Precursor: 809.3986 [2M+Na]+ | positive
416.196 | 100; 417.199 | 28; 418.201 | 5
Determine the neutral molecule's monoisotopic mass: 393.2052. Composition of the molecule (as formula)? C23H27N3O3. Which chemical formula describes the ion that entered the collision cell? C46H54N6NaO6+. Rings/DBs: 12. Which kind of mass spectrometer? Bruker timsTOF Pro 2. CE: 20 eV. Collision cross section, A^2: 284.6.
